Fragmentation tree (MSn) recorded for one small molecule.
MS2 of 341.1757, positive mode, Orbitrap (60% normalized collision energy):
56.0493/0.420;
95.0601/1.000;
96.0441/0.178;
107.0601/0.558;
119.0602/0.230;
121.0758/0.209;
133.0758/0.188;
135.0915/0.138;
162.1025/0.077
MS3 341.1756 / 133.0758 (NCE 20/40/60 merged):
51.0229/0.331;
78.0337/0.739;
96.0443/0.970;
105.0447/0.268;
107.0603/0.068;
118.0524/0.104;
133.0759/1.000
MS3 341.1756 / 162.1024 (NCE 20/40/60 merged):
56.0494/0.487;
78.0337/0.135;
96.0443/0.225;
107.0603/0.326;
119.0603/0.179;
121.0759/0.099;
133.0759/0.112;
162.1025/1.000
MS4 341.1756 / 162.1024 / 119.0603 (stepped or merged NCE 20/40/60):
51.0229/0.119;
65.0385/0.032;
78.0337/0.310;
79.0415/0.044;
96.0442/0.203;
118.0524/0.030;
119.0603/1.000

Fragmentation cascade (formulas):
C22H21N4+, minus C14H12N2 gives C8H9N2+
C22H21N4+, minus C13H9N gives C9H12N3+, minus C2H5N gives C7H7N2+
The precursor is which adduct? [M+H]+
Formula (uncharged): C22H20N4
Annotation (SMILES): c1ccc(N2CCN(N=C3c4ccccc4-c4ccccc43)CC2)nc1
